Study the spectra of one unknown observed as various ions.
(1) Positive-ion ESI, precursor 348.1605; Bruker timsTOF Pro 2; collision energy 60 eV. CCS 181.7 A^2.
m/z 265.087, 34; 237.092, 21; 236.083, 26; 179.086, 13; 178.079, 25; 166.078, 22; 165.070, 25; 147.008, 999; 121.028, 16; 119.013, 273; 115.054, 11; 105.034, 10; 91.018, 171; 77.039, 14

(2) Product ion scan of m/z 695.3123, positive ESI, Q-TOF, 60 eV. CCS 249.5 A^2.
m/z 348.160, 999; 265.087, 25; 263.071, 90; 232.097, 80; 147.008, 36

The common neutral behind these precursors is 347.1532 from 348.1605 as [M+H]+; 347.1525 from 695.3123 as [2M+H]+.
Formula: C22H21NO3
Fragments: from the [M+H]+ precursor, 265.087 C17H13O3+
Name: 3-methyl-2-phenyl-8-(piperidine-1-carbonyl)-4H-chromen-4-one
Smiles: Cc1c(-c2ccccc2)oc2c(C(=O)N3CCCCC3)cccc2c1=O
